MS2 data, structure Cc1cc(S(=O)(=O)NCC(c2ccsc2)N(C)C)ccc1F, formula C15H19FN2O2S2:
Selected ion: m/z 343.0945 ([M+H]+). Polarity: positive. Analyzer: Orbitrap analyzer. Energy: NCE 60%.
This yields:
```
mz 46.065 intensity 26 "C2H8N+"
mz 80.049 intensity 31
mz 97.010 intensity 13 "C5H5S+"
mz 109.045 intensity 72 "C7H6F+"
mz 124.021 intensity 25 "C6H6NS+"
mz 125.029 intensity 100 "C6H7NS+"
mz 127.055 intensity 27
mz 137.051 intensity 95
```
